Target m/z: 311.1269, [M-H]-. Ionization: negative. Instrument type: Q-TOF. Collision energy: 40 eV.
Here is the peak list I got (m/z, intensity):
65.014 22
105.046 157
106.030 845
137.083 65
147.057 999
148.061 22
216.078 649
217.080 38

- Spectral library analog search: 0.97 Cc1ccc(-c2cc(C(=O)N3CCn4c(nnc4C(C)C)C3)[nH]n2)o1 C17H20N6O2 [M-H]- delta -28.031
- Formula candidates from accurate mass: C9H22Cl2N8 (-0.9 ppm), C15H16N6O2 (+2.3 ppm), C10H17ClN10 (+5.0 ppm), C20H18F2O (+5.1 ppm); 42 CHNOPSFCl formulas within 10 ppm
- Which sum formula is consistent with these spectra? C15H16N6O2
- Label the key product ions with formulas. 216.078 C11H10N3O2-; 147.057 C8H7N2O-; 137.083 C6H9N4-; 105.046 C6H5N2-
- Neutral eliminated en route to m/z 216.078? C4H5N3
- Calculate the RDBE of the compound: 11
- Identify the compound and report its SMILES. Cc1ccc(-c2cc(C(=O)N3CCn4c(C)nnc4C3)[nH]n2)o1
